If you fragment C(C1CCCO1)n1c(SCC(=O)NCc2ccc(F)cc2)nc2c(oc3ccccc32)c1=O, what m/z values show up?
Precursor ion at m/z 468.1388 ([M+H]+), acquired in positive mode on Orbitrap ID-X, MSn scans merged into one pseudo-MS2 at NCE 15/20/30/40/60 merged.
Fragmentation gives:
43.0178 (5), 57.0698 (3), 67.0541 (6), 85.0647 (11), 89.0384 (4), 109.0448 (9), 116.0493 (12), 130.0286 (2), 144.0443 (2), 172.0393 (30), 190.0500 (28), 201.9958 (3), 231.0226 (17), 259.0171 (28), 343.0745 (100), 468.1384 (11)
